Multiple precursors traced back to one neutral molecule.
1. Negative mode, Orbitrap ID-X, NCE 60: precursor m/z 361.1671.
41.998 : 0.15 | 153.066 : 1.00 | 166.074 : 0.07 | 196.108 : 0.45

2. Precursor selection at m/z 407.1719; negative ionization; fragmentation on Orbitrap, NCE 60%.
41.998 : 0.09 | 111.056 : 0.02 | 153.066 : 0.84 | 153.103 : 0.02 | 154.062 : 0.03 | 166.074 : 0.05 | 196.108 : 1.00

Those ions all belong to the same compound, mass 362.1744 from 361.1671 as [M-H]-, 362.1737 from 407.1719 as [M+HCOO]-.
Q: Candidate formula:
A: C18H23FN4O3
Q: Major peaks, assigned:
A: from the [M-H]- precursor, 196.108 C9H14N3O2-, 166.074 C8H10N2O2-, 153.066 C7H9N2O2-, 41.998 CNO-
Q: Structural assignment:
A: CCc1ccc(NC(=O)N2CCC3(C2)NC(=O)N(C(C)C)C3=O)cc1F
